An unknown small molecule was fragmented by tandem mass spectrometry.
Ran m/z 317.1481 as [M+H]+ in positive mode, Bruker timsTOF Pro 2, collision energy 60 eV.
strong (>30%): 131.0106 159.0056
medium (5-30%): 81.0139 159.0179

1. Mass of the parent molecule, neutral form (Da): 316.1399
2. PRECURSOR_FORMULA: C15H20F3N2O2+
3. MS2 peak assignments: 159.0056 C7H2F3O+, 131.0106 C6H2F3+
4. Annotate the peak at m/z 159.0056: C7H2F3O+
5. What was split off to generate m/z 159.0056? C8H18N2O
6. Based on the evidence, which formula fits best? C15H19F3N2O2
7. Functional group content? amide; primary amine; benzene ring; piperidine; aryl fluoride
8. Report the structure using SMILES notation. NCCCOC1CCN(C(=O)c2ccc(F)c(F)c2F)CC1
